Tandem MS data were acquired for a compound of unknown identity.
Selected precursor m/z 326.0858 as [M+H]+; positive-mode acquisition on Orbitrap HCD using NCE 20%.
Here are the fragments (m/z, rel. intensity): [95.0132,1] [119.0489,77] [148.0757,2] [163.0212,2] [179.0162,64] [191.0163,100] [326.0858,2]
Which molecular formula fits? C18H15NO3S. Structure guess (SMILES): Cc1ccccc1C(=O)NCc1ccc(C(=O)c2ccco2)s1.
